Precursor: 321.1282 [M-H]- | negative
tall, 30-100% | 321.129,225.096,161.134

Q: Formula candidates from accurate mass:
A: C16H22N2O3S (+1.1 ppm), C14H24F2N2S2 (+1.8 ppm), C17H23O4P (+6.5 ppm), C16H22F4S (-7.3 ppm); 45 CHNOPSFCl formulas within 10 ppm
Q: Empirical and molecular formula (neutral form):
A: C16H22N2O3S
Q: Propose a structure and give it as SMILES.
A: Cc1conc1NS(=O)(=O)c1c(C)cc(C(C)(C)C)cc1C
Q: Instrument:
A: Bruker timsTOF Pro 2
Q: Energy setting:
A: 20/40/60 eV combined
Q: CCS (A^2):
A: 180.7
